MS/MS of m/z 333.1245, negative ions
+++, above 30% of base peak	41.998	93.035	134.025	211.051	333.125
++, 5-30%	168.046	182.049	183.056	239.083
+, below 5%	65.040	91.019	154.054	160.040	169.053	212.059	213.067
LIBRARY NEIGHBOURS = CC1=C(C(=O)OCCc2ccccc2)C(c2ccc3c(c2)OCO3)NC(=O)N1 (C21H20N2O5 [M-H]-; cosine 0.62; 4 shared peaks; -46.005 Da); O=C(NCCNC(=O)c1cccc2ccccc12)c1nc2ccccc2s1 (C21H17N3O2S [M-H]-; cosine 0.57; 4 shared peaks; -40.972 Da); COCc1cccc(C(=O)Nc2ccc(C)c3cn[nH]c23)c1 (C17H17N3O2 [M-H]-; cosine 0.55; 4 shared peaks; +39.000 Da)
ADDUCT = [M-H]-
FORMULA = C20H18N2O3
FRAGMENTS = 211.051 C12H7N2O2-, 183.056 C11H7N2O-, 134.025 C7H4NO2-, 93.035 C6H5O-, 41.998 CNO-
SMILES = O=C(Nc1cccc(OCCOc2ccccc2)c1)c1cccnc1
NAME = N-[3-(2-phenoxyethoxy)phenyl]nicotinamide
INSTRUMENT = Orbitrap ID-X, MSn scans merged into one pseudo-MS2
COLLISION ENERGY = merged NCE 20/40/45/60
